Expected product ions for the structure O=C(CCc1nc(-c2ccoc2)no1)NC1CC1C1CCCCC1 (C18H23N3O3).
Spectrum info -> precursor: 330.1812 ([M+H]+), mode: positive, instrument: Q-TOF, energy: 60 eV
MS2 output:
79.0545 45; 80.0494 43; 81.0702 100; 82.0289 40; 107.0612 64; 109.0405 71; 120.0452 62; 135.0558 26
